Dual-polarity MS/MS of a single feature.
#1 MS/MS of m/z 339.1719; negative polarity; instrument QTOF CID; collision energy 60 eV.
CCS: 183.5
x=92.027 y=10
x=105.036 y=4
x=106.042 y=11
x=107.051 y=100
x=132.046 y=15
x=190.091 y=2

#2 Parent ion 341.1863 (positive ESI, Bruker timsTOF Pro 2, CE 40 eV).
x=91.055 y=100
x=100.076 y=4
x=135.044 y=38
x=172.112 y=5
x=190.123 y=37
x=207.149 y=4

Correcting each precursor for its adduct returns 340.1792 from 339.1719 as [M-H]-, 340.1790 from 341.1863 as [M+H]+.
FORMULA: C20H24N2O3
FRAGMENTS: from the [M+H]+ precursor, 207.149 C12H19N2O+; 190.123 C12H16NO+; 172.112 C12H14N+; 135.044 C8H7O2+; 91.055 C7H7+
SMILES: Cc1ccc(C(=O)NCC2CC(O)CN2Cc2ccccc2)c(O)c1
NAME: N-[(1-benzyl-4-hydroxypyrrolidin-2-yl)methyl]-2-hydroxy-4-methylbenzamide
